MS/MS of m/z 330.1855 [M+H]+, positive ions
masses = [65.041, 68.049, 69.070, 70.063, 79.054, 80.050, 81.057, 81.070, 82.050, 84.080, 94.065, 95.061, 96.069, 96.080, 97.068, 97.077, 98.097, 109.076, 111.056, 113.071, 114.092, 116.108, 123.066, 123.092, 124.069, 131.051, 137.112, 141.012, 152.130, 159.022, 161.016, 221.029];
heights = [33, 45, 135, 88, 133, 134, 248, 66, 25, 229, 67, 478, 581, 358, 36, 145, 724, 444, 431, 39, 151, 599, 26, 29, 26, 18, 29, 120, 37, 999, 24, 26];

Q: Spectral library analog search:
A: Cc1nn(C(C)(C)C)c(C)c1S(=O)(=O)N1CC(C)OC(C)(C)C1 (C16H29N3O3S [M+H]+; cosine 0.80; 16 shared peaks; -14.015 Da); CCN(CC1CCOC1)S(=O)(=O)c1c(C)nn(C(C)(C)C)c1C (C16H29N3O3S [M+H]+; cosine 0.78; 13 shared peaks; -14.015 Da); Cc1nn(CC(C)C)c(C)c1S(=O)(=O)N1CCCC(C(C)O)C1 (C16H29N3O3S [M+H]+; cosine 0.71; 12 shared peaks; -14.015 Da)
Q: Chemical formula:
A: C15H27N3O3S
Q: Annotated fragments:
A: 159.022 C5H7N2O2S+; 116.108 C6H14NO+; 98.097 C6H12N+; 96.069 C5H8N2+; 95.061 C5H7N2+
Q: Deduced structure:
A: C1C(CO)C(C)CN1S(=O)(=O)c1c(C)nn(CC(C)C)c1C
Q: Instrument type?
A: Bruker timsTOF Pro 2
Q: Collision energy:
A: 60 eV
Q: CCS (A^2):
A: 178.0
